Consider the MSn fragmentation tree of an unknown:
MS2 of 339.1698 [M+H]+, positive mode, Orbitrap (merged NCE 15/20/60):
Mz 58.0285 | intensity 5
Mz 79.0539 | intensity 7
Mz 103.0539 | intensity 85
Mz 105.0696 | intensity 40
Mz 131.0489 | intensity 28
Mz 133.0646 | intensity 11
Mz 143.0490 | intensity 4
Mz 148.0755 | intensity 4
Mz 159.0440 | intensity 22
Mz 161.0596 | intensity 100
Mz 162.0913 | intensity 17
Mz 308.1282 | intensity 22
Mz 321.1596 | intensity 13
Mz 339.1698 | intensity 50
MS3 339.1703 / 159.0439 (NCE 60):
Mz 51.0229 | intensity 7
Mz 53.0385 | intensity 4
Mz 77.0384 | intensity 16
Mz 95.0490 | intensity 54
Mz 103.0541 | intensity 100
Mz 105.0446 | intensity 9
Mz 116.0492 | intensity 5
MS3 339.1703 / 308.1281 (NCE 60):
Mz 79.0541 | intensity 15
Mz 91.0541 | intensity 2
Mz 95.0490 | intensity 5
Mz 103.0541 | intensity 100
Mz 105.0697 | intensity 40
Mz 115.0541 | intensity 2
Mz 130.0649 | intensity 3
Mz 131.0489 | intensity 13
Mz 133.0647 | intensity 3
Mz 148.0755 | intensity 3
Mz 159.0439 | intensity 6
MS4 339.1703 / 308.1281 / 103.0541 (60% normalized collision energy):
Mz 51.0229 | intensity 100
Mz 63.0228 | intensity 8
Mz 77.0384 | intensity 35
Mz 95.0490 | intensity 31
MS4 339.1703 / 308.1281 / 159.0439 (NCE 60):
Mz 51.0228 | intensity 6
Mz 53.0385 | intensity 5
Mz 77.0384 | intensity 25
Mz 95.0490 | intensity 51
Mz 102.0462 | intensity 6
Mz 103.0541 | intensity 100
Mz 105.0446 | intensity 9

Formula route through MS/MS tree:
C20H23N2O3+, minus C10H16N2O gives C10H7O2+
C20H23N2O3+, minus CH5N gives C19H18NO3+, minus C11H11NO3 gives C8H7+
C20H23N2O3+, minus CH5N gives C19H18NO3+, minus C9H11NO gives C10H7O2+
1. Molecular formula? C20H22N2O3
2. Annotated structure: CNC(=O)c1cccc(CCNC(=O)c2cccc3c2CCOC3)c1
